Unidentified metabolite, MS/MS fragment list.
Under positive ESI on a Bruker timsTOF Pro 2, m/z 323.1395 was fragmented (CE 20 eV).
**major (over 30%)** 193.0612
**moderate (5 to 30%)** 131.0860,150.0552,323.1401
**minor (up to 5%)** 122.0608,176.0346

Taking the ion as [M+H]+, the neutral mass is 323.1395 - 1.0073 = 322.1322 Da.
How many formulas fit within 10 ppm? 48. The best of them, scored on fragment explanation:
C12H18N8OS -0.6 ppm, 100%
C19H18N2O3 +1.5 ppm, 100%
C16H19FN2O4 -2.1 ppm, 100%
C14H19ClN6O +4.1 ppm, 100%
C13H19N6O2P +4.7 ppm, 100%
Result: C19H18N2O3 (+1.5 ppm, RDBE 12). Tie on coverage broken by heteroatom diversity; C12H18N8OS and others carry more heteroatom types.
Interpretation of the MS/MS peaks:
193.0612 C9H9N2O3+, loss of C10H10
176.0346 C9H6NO3+, loss of C10H13N
150.0552 C8H8NO2+, loss of C11H11NO
131.0860 C10H11+, loss of C9H8N2O3
Substructure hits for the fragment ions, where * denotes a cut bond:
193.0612 *NC(=O)c1ccc2c(c1)NC(=O)CO2
176.0346 *C(=O)c1ccc2c(c1)NC(=O)CO2
150.0552 *c1ccc2c(c1)NC(=O)CO2
131.0860 *C1(C)Cc2ccccc2C1
Best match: CC1(NC(=O)c2ccc3c(c2)NC(=O)CO3)Cc2ccccc2C1 [C19H18N2O3]
